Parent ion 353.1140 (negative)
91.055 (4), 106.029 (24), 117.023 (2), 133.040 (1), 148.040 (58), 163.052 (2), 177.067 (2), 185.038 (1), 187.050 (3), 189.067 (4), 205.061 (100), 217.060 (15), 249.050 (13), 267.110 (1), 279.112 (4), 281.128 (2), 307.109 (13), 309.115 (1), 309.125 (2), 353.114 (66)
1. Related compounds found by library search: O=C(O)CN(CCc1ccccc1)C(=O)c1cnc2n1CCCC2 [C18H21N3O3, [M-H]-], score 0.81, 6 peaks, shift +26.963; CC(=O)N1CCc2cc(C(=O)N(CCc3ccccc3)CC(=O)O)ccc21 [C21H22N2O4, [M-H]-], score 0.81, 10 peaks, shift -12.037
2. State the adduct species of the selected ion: [M-H]-
3. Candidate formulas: C19H18N2O5 (-0.8 ppm), C14H18F4N2O4 (+2.8 ppm), C20H14N6O (-4.6 ppm), C13H24FN2O4PS (+9.7 ppm), C14H24F2N2O2S2 (-9.7 ppm); 93 CHNOPSFCl formulas within 10 ppm
4. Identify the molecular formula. C19H18N2O5
5. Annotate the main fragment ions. 205.061 C10H9N2O3-, 148.040 C8H6NO2-, 106.029 C6H4NO-
6. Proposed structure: O=C(O)CN(CCc1ccccc1)C(=O)c1ccc2c(c1)NC(=O)CO2
7. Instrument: Bruker timsTOF Pro 2
8. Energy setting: stepped 20/40/60 eV
9. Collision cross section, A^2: 192.9
